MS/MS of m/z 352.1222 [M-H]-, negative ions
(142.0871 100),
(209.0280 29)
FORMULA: C17H23NO5S
FRAGMENTS: 209.0280 C10H9O3S-, 142.0871 C7H12NO2-
RDBE: 7
SMILES: CCS(=O)(=O)c1ccc(CC(=O)NC2(C(=O)O)CCCCC2)cc1
INSTRUMENT: Orbitrap ID-X
COLLISION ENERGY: NCE 30%
